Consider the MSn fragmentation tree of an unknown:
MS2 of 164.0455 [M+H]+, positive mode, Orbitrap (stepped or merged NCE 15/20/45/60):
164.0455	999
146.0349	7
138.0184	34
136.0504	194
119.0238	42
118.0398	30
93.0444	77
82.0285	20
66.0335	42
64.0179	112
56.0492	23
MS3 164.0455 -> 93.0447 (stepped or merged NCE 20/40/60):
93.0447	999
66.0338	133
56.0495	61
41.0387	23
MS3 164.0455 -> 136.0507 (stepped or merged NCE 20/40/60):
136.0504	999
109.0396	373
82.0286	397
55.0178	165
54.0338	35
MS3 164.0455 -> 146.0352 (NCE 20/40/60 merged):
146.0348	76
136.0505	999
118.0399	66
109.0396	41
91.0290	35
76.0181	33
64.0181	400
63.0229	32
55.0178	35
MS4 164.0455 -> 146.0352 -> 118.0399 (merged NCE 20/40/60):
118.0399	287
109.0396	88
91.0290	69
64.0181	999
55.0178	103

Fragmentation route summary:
C7H6N3O2+ -(CO)-> C6H6N3O+
C7H6N3O2+ -(H2O)-> C7H4N3O+ -(CO)-> C6H4N3+
- What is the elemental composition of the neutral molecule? C7H5N3O2
- Enter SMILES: O=C(O)c1ccc2nncn2c1
- State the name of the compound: [1,2,4]triazolo[4,3-a]pyridine-6-carboxylic acid
